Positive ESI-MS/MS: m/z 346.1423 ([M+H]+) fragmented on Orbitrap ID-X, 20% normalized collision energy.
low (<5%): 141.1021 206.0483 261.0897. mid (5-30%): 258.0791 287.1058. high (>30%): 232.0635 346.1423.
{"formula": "C17H20ClN5O", "fragments": "287.1058 C15H16ClN4+, 258.0791 C14H13ClN3+, 232.0635 C12H11ClN3+, 141.1021 C7H13N2O+", "smiles": "CNC(=O)CN1CCN(c2ccc(-c3ccccc3Cl)nn2)CC1"}
